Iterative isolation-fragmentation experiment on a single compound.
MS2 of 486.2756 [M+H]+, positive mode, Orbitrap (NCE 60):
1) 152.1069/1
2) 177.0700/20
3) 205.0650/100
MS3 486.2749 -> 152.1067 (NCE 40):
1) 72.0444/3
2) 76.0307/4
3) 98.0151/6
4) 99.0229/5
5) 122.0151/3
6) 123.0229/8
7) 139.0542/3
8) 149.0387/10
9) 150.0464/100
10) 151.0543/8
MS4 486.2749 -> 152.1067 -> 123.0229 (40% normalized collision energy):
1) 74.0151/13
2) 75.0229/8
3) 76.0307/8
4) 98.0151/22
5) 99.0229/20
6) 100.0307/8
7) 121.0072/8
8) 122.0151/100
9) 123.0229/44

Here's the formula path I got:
C30H36N3O3+ -(C21H22N2O2)-> C9H14NO+
Q: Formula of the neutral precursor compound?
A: C30H35N3O3
Q: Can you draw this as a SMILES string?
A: O=C(c1c2ccccc2cc2ccccc12)N1CCC(N2CCCC(C(=O)N3CCOCC3)C2)CC1
